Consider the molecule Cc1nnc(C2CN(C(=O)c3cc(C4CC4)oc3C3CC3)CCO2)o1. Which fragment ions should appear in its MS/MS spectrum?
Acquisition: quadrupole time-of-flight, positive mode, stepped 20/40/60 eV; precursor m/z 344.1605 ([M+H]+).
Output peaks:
69.033;3%  77.039;5%  79.054;7%  91.055;19%  103.055;4%  105.070;16%  117.070;4%  119.086;8%  147.081;25%  175.076;100%  178.097;3%  344.161;4%
CCS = 183.3
